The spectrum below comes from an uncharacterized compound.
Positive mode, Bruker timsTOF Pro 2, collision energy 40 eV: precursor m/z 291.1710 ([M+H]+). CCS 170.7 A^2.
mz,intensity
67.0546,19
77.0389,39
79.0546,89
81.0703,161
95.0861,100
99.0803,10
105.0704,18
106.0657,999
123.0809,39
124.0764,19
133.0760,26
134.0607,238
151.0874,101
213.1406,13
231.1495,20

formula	C16H22N2O3
name	2-[1-(4-ethylpyridine-2-amido)cyclohexyl]acetic acid
smiles	CCc1ccnc(C(=O)NC2(CC(=O)O)CCCCC2)c1
